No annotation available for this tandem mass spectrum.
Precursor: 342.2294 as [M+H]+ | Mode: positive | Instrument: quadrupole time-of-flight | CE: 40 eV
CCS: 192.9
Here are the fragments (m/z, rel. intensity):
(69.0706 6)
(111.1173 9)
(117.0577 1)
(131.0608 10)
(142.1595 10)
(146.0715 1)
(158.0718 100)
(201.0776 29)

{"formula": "C19H27N5O", "rdbe": "9", "smiles": "CN(C(=O)NCc1ncnn1-c1ccccc1)C1CCC(C)(C)CC1"}
